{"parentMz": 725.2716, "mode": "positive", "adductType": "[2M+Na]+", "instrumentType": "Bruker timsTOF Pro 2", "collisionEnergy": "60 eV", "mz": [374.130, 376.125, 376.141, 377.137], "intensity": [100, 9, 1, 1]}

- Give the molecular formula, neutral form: C20H21N3OS
